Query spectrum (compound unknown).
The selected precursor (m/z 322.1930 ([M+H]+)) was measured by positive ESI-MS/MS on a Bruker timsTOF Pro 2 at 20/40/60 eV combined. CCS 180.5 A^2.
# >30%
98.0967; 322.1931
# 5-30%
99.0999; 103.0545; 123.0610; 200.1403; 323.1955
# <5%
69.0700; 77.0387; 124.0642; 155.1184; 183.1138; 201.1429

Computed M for [M+H]+: 322.1930 - 1.0073 = 321.1857
Exam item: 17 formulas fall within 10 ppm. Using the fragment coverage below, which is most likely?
C10H24FN9S -0.7 ppm, 84%
C17H24FN3O2 +1.5 ppm, 89%
C13H20FN9 +9.8 ppm, 84%
Note: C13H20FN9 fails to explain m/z 200.1403, but C17H24FN3O2 accounts for it as C9H18N3O2+.
C17H24FN3O2 (+1.5 ppm, RDBE 7) gives the best fit to the product ions.
Here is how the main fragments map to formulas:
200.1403 C9H18N3O2+, loss of C8H7F
155.1184 C8H15N2O+, loss of C9H10FNO
123.0610 C8H8F+, loss of C9H17N3O2
103.0545 C8H7+, loss of C9H18FN3O2
98.0967 C6H12N+, loss of C11H13FN2O2
69.0700 C5H9+, loss of C12H16FN3O2
Substructure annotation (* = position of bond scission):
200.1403 *NC(=O)CNC(=O)CN1CCCC1C
155.1184 *CNC(=O)CN1CCCC1C
123.0610 *C(C)c1ccc(F)cc1
103.0545 *c1ccc(C(*)C)cc1
Note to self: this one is CC(NC(=O)CNC(=O)CN1CCCC1C)c1ccc(F)cc1, C17H24FN3O2.
